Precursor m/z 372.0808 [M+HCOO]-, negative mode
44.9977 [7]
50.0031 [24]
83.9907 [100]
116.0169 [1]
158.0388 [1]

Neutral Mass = 327.0824
Candidate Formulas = C13H23Cl2NO2S (-0.2 ppm), C12H17N5O2S2 (+0.7 ppm), C12H14F5N3S (-0.8 ppm), C9H18N3O8P (-1.7 ppm); 37 CHNOPSFCl formulas within 5 ppm
Formula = C12H17N5O2S2
Fragments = 83.9907 C3H2NS-
Smiles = COCCc1nsc(NC(C)CNC(=O)c2ccsn2)n1
Instrument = Orbitrap ID-X
Collision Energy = 60% (normalized)
